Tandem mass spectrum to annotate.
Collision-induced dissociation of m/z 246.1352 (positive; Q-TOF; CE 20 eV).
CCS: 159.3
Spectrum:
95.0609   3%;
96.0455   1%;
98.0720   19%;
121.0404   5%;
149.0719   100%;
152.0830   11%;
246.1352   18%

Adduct [M+H]+ -> M = 246.1352 - 1.0073 = 245.1279 Da
Considering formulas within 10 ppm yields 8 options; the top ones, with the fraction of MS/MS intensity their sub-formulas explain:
C12H15N5O +1.1 ppm, 100%
C9H16FN5O2 -3.6 ppm, 100%
C10H20N3O2P -5.7 ppm, 97%
C11H20ClN3O -6.4 ppm, 97%
Equal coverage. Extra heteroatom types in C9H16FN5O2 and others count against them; C12H15N5O stands (+1.1 ppm, RDBE 8).
How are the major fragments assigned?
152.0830 C7H10N3O+, loss of C5H6N2
149.0719 C8H9N2O+, loss of C4H7N3
121.0404 C6H5N2O+, loss of C6H11N3
98.0720 C4H8N3+, loss of C8H8N2O
The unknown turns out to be 3-(3,5-dimethyl-1H-1,2,4-triazol-1-yl)-N-(pyridin-3-yl)propanamide; its formula is C12H15N5O and its SMILES is Cc1nc(C)n(CCC(=O)Nc2cccnc2)n1.
